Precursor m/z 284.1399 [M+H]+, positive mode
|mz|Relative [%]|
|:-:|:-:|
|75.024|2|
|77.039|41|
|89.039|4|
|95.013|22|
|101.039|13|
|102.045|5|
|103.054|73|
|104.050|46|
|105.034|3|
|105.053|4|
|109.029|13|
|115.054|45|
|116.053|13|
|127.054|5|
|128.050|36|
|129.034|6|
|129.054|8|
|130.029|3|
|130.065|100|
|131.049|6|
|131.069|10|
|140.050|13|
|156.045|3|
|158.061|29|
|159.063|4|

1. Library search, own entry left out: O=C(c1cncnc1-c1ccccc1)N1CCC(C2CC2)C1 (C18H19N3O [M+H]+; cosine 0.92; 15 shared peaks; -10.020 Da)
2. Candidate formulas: C7H19FN7O2P (+1.5 ppm), C16H17N3O2 (+1.9 ppm), C11H18ClN7 (+5.0 ppm); 21 CHNOPSFCl formulas within 10 ppm
3. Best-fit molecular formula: C16H17N3O2
4. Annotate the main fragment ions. 140.050 C10H6N+, 95.013 C5H3O2+, 77.039 C6H5+
5. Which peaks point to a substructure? 77.039 = phenyl
6. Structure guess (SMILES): CC1CN(C(=O)c2cncnc2-c2ccccc2)CCO1
7. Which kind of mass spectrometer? Bruker timsTOF Pro 2
8. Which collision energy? 60 eV
9. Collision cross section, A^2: 166.9
